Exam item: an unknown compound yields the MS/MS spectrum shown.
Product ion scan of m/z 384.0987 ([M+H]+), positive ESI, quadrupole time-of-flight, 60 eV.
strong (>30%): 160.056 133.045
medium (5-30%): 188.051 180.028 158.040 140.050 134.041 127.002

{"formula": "C20H15F2N3OS", "rdbe": "14", "groups": "amide; benzene ring; pyridine; thiazole; aryl fluoride", "smiles": "Cc1nc2cc(F)ccc2cc1C(=O)NCCc1nc2cc(F)ccc2s1", "name": "7-fluoro-N-[2-(5-fluoro-1,3-benzothiazol-2-yl)ethyl]-2-methylquinoline-3-carboxamide"}
